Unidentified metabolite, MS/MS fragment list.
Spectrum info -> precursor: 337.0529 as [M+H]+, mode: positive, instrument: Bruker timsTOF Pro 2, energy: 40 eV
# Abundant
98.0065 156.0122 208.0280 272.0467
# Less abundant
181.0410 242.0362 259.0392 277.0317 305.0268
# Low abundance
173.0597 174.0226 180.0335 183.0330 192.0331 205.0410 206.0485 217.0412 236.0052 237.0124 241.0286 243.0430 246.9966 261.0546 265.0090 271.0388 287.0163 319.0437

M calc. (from [M+H]+): 337.0529 - 1.0073 = 336.0456 Da
Tolerance 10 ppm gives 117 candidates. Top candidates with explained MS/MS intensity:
C8H8F3N8O2P -1.1 ppm, 100%
C9H10F2N6O4S +1.2 ppm, 100%
C12H12N6O2S2 -2.1 ppm, 100%
C14H13ClN4O2S +2.5 ppm, 98%
C13H13N4O3PS +3.1 ppm, 100%
Coverage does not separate C14H13ClN4O2S from C12H12N6O2S2; the formula is C14H13ClN4O2S (+2.5 ppm, RDBE 10).
Top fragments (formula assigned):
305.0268 C13H10ClN4OS+, loss of methanol (CH4O)
277.0317 C12H10ClN4S+, loss of C2H4O2
272.0467 C13H10N3O2S+, loss of CH4ClN
208.0280 C9H7ClN3O+, loss of C5H7NOS
192.0331 C9H7ClN3+, loss of C5H7NO2S
156.0122 C6H6NO2S+, loss of C8H8ClN3
98.0065 C4H4NS+, loss of C10H10ClN3O2
Possible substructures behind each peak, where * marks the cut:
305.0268 *Cc1nc(C(=O)Nc2nc3cc(Cl)ccc3n2C)cs1
208.0280 *C(=O)Nc1nc2cc(Cl)ccc2n1C
156.0122 *C(=O)c1csc(COC)n1
98.0065 *Cc1nc(*)cs1
It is N-(5-chloro-1-methyl-1H-1,3-benzodiazol-2-yl)-2-(methoxymethyl)-1,3-thiazole-4-carboxamide, C14H13ClN4O2S; SMILES string COCc1nc(C(=O)Nc2nc3cc(Cl)ccc3n2C)cs1.
